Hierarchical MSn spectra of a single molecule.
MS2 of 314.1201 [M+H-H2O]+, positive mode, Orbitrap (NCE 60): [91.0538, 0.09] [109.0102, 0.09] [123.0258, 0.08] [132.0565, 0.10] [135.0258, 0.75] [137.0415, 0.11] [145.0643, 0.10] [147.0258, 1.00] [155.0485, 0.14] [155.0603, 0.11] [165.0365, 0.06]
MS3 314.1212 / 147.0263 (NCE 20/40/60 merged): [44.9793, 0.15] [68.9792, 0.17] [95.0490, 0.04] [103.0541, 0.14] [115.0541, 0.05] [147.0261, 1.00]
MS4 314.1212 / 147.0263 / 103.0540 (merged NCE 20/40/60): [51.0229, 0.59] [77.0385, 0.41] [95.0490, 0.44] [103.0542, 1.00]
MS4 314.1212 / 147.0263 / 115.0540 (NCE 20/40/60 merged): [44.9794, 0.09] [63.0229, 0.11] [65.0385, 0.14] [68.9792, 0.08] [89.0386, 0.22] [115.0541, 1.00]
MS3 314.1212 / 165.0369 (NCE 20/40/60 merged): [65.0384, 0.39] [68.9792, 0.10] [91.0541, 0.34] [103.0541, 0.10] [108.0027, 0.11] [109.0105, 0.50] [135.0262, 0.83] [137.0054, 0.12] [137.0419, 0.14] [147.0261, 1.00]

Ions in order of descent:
C18H20NO2S+, minus C9H13NO2 gives C9H7S+, minus CS gives C8H7+
C18H20NO2S+, minus C9H13NO2 gives C9H7S+, minus S gives C9H7+
C18H20NO2S+, minus C9H11NO gives C9H9OS+
FORMULA: C18H21NO3S
SMILES: C(C)Sc1ccccc1C(=O)NCC1(O)CCCc2occc21
NAME: 2-(ethylsulfanyl)-N-[(4-hydroxy-4,5,6,7-tetrahydro-1-benzofuran-4-yl)methyl]benzamide
